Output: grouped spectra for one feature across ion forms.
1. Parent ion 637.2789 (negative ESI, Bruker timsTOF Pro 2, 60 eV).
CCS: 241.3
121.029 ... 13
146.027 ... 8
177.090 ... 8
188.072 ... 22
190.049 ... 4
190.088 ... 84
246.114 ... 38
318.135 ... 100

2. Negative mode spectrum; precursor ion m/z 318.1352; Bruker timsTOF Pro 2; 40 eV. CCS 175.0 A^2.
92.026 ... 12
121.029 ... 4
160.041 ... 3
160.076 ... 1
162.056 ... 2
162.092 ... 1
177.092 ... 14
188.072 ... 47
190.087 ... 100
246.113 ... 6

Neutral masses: 319.1431 from 637.2789 as [2M-H]-; 319.1425 from 318.1352 as [M-H]-.
Best-fit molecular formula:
C17H21NO5
Peak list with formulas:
from the [M-H]- precursor, 246.113 C14H16NO3-; 190.087 C11H12NO2-; 188.072 C11H10NO2-; 177.092 C11H13O2-; 92.026 C6H4O-
Please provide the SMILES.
c1(OCC2CCCO2)cccc(C(=O)N2CCCC2C(=O)O)c1
